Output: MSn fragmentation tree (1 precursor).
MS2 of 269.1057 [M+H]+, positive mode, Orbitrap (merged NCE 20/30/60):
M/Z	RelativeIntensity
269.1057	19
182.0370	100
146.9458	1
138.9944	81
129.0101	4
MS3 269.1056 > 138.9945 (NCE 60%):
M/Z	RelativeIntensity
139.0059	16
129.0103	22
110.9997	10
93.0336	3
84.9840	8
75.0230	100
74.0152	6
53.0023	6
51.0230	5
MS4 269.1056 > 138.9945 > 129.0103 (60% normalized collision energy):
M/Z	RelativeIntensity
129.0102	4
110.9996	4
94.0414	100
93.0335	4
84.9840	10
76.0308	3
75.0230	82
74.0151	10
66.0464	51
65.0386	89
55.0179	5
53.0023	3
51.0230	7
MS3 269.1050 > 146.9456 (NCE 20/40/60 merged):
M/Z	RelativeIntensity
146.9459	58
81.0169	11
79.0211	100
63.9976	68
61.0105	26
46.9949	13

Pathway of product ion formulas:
C13H18ClN2O2+ -(C6H14N2O)-> C7H4ClO+
1. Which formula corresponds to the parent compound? C13H17ClN2O2
2. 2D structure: O=C(NCCN1CCOCC1)c1ccc(Cl)cc1
3. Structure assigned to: moclobemide
